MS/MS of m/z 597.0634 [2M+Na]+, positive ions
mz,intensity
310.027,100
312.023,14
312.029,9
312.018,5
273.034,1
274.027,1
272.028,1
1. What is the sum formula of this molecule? C12H14ClNO3S
2. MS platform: Bruker timsTOF Pro 2
3. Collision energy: 40 eV
4. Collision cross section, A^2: 236.1
